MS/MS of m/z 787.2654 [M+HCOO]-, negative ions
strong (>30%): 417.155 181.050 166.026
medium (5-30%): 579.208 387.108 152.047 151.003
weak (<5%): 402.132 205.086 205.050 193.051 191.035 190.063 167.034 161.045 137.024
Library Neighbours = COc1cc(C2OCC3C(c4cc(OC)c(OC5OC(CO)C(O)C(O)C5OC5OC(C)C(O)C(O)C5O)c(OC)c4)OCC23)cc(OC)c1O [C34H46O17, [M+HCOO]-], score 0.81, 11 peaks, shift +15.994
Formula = C34H46O18
Fragments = 579.208 C28H35O13-, 417.155 C22H25O8-, 181.050 C9H9O4-, 152.047 C8H8O3-
Class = Lignans, neolignans and related compounds / Lignan glycosides
Np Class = Shikimates and Phenylpropanoids / Lignans / Furofuranoid lignans
Groups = alcohol; methoxy; glycoside; benzene ring
Smiles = COc1cc(C2OCC3C(c4cc(OC)c(OC5OC(CO)C(O)C(O)C5O)c(OC)c4)OCC23)cc(OC)c1OC1OC(CO)C(O)C(O)C1O
Name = Liriodendrin
Reported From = Eleutherococcus senticosus, Viscum album and 29 more
Instrument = Orbitrap ID-X
Collision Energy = merged NCE 15/20/60
